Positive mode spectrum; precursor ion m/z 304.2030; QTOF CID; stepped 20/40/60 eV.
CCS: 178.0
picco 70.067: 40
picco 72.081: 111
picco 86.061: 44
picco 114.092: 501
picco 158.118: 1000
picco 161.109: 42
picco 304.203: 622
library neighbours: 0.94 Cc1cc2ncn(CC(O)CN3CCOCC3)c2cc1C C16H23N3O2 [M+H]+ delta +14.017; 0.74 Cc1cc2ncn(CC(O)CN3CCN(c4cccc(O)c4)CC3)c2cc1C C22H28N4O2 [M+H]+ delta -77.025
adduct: [M+H]+
formula: C17H25N3O2
smiles: Cc1cc2ncn(CC(O)CN3CCCOCC3)c2cc1C
